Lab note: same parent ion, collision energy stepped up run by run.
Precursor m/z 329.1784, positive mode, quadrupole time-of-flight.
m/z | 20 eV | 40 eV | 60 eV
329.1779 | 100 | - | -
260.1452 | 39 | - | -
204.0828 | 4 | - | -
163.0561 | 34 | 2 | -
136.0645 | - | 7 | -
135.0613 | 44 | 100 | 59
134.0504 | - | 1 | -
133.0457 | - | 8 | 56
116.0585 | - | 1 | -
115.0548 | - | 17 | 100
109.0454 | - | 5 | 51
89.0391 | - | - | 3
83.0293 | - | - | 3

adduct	[M+H]+
fragments	260.1452 C16H19FNO+, 163.0561 C10H8FO+, 135.0613 C9H8F+, 133.0457 C9H6F+, 109.0454 C7H6F+
formula	C18H21FN4O
smiles	O=C(N1CCCC(Cn2cncn2)C1)C1(c2cccc(F)c2)CC1
